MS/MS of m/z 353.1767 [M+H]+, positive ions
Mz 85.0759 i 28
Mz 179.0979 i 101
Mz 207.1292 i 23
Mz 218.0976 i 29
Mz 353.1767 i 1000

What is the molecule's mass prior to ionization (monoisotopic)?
352.1699
Deduce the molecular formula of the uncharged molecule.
C20H21FN4O
Fragment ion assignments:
179.0979 C10H12FN2+
What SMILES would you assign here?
CC(C(=O)N1CCNC(c2cccc(F)c2)C1)n1cnc2ccccc21
MS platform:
Orbitrap ID-X
Collision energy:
20% (normalized)
